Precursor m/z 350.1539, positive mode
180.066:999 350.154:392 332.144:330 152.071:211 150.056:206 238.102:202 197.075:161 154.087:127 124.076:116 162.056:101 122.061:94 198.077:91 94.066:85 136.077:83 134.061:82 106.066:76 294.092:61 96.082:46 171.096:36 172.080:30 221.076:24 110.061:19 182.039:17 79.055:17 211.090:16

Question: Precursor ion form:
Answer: [M+H]+
Question: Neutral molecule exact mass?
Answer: 349.1460
Question: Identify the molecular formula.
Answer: C17H23N3O3S
Question: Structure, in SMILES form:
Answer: CC(C)(C)Cc1csc(NC(=O)c2coc(C3CCOCC3)n2)n1
Question: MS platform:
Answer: Bruker timsTOF Pro 2
Question: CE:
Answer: 40 eV
Question: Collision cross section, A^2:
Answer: 191.5
